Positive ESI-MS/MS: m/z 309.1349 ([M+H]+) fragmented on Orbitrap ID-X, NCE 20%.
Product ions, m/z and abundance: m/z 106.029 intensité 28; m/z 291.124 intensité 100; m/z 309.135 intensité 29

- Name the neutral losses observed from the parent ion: H2O (water) to 291.124
- Which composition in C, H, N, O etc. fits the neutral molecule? C17H16N4O2
- What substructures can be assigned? amide, benzene ring, pyridine, pyrazole
- Write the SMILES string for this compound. Cc1c(NC(=O)c2cccnc2)c(=O)n(-c2ccccc2)n1C
- What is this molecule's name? nifenazone
